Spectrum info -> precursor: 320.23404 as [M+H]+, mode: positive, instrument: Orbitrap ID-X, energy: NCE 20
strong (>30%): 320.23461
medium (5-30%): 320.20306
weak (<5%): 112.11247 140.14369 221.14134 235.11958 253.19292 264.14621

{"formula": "C18H29N3O2", "smiles": "O1CCC(CC(=O)NCC2CCCN2CC)(n2cccc2)CC1"}
